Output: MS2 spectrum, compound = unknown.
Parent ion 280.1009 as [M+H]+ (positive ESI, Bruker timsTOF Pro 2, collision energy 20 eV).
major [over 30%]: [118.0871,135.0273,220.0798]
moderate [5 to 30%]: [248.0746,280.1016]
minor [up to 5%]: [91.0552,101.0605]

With [M+H]+ as the ion type, we get M = 280.1009 - 1.0073 = 279.0936.
24 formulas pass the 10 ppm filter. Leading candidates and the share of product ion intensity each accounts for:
C14H17NO3S +2.5 ppm, 100%
C8H18N5O2PS +6.2 ppm, 100%
C12H14FN5S -6.3 ppm, 77%
C7H14FN7O2S +8.1 ppm, 100%
Tied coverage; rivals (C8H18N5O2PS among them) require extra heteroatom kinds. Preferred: C14H17NO3S, +2.5 ppm, RDBE 7.
Fragment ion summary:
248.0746 C13H14NO2S+, loss of methanol (CH4O)
220.0798 C12H14NOS+, loss of C2H4O2
135.0273 C8H7S+, loss of C6H11NO3
118.0871 C5H12NO2+, loss of C9H6OS
Fragment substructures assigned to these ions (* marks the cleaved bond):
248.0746 *C(=O)C(C)(C)NC(=O)C1Cc2ccccc2S1
220.0798 *C(C)(C)NC(=O)C1Cc2ccccc2S1
135.0273 *C1Cc2ccccc2S1
118.0871 *NC(C)(C)C(=O)OC
Annotated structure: methyl 2-[(2,3-dihydro-1-benzothiophen-2-yl)formamido]-2-methylpropanoate (C14H17NO3S), COC(=O)C(C)(C)NC(=O)C1Cc2ccccc2S1
